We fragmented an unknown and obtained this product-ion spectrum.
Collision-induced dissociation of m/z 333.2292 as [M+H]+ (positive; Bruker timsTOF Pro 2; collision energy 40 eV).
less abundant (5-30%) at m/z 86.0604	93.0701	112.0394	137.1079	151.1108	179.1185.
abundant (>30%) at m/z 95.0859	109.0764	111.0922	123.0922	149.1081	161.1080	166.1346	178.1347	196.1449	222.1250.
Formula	C18H28N4O2
Smiles	Cc1nn(C)c(C)c1C1OCCC1NC(=O)NC(C1CC1)C1CC1
